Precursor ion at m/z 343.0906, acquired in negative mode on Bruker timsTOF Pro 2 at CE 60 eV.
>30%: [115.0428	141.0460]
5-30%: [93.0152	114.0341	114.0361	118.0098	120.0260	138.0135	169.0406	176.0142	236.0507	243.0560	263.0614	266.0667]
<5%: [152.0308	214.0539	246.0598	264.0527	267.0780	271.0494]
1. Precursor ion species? [M-H]-
2. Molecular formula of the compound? C18H14F2N2O3
3. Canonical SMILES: COC(=O)C(NC(=O)c1cccc2[nH]ccc12)c1ccc(F)cc1F
4. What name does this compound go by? methyl 2-(2,4-difluorophenyl)-2-[(1H-indol-4-yl)formamido]acetate
